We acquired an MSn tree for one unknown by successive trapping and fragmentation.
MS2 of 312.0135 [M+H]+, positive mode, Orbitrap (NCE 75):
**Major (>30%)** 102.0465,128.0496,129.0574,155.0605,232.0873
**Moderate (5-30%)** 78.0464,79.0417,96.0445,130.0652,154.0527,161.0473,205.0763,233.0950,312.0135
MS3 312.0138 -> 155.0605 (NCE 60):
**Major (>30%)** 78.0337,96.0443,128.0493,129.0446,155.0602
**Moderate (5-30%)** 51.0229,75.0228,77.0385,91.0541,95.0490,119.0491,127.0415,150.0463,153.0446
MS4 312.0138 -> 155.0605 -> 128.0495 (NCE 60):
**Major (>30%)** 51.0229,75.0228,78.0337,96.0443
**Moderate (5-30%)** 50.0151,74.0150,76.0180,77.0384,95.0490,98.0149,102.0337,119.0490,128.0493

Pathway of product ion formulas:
C15H11BrN3+ -(C5H4BrN)-> C10H7N2+ -(CHN)-> C9H6N+
{"formula": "C15H10BrN3", "smiles": "Brc1cc(-c2ccccn2)nc(-c2ccccn2)c1", "name": "4'-Bromo-2,2':6',2''-terpyridine"}
